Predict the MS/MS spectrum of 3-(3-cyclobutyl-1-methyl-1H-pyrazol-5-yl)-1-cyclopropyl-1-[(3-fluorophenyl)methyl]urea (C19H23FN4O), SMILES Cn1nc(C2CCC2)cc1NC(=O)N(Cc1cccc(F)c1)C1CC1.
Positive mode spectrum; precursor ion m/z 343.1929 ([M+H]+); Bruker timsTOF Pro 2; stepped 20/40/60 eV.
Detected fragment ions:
MAJOR [above 30% of base peak]: m/z 150.0676; 178.0990
MODERATE [5-30%]: m/z 109.0458; 166.1039; 343.1932
CCS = 189.3
